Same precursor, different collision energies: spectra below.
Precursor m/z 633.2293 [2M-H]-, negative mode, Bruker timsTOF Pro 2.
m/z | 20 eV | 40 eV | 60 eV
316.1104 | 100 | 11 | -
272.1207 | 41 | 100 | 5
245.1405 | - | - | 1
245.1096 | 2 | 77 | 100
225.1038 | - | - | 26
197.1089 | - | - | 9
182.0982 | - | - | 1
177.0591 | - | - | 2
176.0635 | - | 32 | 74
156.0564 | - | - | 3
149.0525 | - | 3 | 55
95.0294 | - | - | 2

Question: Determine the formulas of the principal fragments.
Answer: 316.1104 C16H15FN3O3-; 272.1207 C15H15FN3O-; 176.0635 C9H7FN3-
Question: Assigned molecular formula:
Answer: C16H16FN3O3
Question: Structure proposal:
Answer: O=C(O)C1(C(=O)Nc2cnn(-c3ccccc3F)c2)CCCC1
